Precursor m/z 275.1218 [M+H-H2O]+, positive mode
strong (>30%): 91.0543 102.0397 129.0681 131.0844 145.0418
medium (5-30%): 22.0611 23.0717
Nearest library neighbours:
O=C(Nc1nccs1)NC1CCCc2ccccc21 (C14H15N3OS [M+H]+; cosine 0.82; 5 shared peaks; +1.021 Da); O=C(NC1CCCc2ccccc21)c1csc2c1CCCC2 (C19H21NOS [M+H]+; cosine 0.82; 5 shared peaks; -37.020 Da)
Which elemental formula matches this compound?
C15H20N2O2S
Please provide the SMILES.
c1ccc2c(c1)C(C)C(NC(=O)NC1CCS(=O)C1)C2
Instrument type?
Bruker timsTOF Pro 2
CE:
40 eV
CCS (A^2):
158.7
